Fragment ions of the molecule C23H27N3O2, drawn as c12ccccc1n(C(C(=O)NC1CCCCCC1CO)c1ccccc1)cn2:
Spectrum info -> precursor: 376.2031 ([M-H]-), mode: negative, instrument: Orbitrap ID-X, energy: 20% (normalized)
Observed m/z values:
strong (>30%): 207.092 168.102
medium (5-30%): 123.081 376.203
weak (<5%): 44.014 41.998
